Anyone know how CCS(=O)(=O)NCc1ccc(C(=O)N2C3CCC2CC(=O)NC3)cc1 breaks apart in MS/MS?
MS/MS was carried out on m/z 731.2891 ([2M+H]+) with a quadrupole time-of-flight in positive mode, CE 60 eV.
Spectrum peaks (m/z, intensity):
mz,intensity
226.054,100
257.129,19
123.092,17
132.045,8
215.119,3
82.065,3
228.049,2
CCS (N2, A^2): 251.4
